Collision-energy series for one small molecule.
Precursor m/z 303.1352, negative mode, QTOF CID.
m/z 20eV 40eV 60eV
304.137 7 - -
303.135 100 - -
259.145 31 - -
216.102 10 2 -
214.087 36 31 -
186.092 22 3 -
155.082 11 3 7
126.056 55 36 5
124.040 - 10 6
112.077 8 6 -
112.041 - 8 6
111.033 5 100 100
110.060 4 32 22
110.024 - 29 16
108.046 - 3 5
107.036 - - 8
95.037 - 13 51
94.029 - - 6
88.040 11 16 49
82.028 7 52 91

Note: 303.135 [C16H19N2O4-] is the top peak at low CE, replaced by 111.033 [C5H5NO2-] once the energy is high.
adduct	[M-H]-
formula	C16H20N2O4
smiles	O=C1CC(C(=O)N(C)CC(=O)O)CN1CCc1ccccc1
name	2-{N-methyl-1-[5-oxo-1-(2-phenylethyl)pyrrolidin-3-yl]formamido}acetic acid
